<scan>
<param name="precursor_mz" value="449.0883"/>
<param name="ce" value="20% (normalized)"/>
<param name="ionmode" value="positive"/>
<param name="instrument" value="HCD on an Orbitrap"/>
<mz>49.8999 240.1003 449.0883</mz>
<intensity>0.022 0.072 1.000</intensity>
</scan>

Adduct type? [M+H]+. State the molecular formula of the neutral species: C20H15F3N4O3S. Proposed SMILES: COc1ccc2nc(-c3ccc(NS(=O)(=O)c4cccc(C(F)(F)F)c4)cc3)cn2n1.
